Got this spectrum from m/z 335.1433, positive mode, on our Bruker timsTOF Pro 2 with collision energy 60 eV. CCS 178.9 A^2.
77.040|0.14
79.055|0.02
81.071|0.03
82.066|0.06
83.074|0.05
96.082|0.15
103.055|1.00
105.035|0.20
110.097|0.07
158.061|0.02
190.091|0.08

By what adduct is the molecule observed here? [M+H]+
Candidate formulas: C17H22N2O3S (+2.7 ppm), C14H21ClF2N4O (-3.5 ppm), C18H15FN6 (+5.4 ppm), C16H25Cl2FN2 (-5.6 ppm); 62 CHNOPSFCl formulas within 10 ppm
Formula: C17H22N2O3S
Which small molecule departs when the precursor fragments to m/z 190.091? C9H7NO
Any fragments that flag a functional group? 77.040 = phenyl
Elucidated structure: CS(=O)(=O)CC1CCCCN1Cc1ncc(-c2ccccc2)o1
